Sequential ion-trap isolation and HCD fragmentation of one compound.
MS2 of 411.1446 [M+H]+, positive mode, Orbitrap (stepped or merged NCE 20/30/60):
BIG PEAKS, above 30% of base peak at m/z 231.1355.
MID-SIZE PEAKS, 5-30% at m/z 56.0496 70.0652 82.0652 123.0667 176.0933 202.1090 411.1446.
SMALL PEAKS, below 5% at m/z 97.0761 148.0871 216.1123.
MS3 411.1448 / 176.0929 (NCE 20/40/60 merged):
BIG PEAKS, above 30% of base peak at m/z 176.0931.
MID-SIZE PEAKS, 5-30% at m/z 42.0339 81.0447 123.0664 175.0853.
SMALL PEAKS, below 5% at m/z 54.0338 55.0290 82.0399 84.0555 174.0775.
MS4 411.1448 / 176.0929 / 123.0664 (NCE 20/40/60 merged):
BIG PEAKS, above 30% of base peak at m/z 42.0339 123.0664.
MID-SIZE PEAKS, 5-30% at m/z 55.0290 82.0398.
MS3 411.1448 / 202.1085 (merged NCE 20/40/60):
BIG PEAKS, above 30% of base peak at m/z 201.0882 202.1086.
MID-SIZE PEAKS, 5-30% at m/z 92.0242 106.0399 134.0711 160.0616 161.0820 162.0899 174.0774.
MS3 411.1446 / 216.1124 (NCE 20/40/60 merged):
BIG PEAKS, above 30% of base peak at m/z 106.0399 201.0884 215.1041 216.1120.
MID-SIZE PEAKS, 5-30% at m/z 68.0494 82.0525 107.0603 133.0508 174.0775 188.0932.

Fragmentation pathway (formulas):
C19H20ClN8O+, minus C11H10ClN3O gives C8H10N5+, minus C3H3N gives C5H7N4+
C19H20ClN8O+, minus C9H8ClN3O gives C10H12N5+
C19H20ClN8O+, minus C7H6ClN5 gives C12H14N3O+
formula	C19H19ClN8O
smiles	n1c(CN2CCN(c3cncc4nc(C)nn34)CC2)[nH]c(=O)c2cc(Cl)ccc12
